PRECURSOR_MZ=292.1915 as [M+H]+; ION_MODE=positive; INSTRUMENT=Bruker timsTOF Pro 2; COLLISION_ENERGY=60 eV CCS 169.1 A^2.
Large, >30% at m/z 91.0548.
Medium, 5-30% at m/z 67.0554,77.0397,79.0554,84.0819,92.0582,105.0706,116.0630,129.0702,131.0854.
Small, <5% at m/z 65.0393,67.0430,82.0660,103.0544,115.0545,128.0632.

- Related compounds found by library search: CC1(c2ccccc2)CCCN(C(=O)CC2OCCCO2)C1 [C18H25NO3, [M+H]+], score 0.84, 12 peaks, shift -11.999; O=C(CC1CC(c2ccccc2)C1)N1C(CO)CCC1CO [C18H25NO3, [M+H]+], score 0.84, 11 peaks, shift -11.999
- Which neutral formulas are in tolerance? C17H25NO3 (+2.7 ppm), C15H27F2NS (+3.4 ppm), C12H26ClN5O (+5.6 ppm), C12H23F2N5O (-9.8 ppm); 10 CHNOPSFCl formulas within 10 ppm
- Based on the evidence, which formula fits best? C17H25NO3
- Structure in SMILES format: COC1(CNC(=O)C(C)(O)C(C)c2ccccc2)CCC1
